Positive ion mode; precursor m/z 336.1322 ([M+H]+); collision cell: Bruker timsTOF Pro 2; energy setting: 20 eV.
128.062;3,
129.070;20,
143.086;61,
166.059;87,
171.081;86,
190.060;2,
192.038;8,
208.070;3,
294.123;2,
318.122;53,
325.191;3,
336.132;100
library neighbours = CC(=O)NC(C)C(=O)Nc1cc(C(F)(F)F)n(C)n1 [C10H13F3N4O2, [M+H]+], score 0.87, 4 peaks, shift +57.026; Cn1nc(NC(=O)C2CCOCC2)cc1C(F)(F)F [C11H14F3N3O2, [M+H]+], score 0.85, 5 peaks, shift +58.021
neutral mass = 335.1245
formula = C17H16F3N3O
fragments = 318.122 C17H15F3N3+, 208.070 C7H9F3N3O+, 192.038 C6H5F3N3O+, 171.081 C12H11O+, 166.059 C5H7F3N3+, 143.086 C11H11+, 129.070 C10H9+
smiles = O=C(Nc1ccn(CC(F)(F)F)n1)C1CC12CCc1ccccc12
name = N-[1-(2,2,2-trifluoroethyl)-1H-pyrazol-3-yl]-2',3'-dihydrospiro[cyclopropane-1,1'-indene]-3-carboxamide
